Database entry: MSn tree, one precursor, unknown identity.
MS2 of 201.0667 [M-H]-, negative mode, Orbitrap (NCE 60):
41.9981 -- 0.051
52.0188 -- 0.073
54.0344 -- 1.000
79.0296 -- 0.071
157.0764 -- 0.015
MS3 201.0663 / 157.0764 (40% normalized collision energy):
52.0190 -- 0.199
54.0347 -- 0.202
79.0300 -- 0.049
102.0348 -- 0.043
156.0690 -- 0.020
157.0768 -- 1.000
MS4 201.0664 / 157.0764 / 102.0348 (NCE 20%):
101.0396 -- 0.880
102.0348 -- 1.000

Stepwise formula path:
C11H9N2O2-, minus CO2 gives C10H9N2-, minus C3H5N gives C7H4N-
Assigned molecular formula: C11H10N2O2
Report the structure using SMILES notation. c1(-c2n[nH]c(C(=O)O)c2C)ccccc1
